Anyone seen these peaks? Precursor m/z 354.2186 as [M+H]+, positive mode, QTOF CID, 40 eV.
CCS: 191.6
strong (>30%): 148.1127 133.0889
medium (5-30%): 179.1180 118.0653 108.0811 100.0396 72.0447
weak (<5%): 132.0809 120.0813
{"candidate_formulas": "C16H30F3N3S (+0.2 ppm), C11H28FN9OS (-2.4 ppm), C21H27N3O2 (+2.8 ppm), C14H32N3O5P (+9.5 ppm); 31 CHNOPSFCl formulas within 10 ppm", "formula": "C21H27N3O2", "fragments": "148.1127 C10H14N+; 133.0889 C9H11N+; 72.0447 C3H6NO+", "groups": "amide; aniline nitrogen; benzene ring", "smiles": "Cc1ccc(NC(=O)CN(C)C(=O)CNc2ccccc2C(C)C)cc1"}
